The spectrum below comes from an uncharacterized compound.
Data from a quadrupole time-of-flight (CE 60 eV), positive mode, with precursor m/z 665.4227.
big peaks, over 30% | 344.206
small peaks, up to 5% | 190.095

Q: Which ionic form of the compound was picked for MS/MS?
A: [2M+Na]+
Q: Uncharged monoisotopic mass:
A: 321.2165
Q: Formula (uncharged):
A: C16H27N5O2
Q: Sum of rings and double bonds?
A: 6
Q: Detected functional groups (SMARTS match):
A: urea, piperidine
Q: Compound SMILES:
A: CC(C)N(C)c1cnn(C2CCCN(C(=O)N(C)C)C2)c(=O)c1
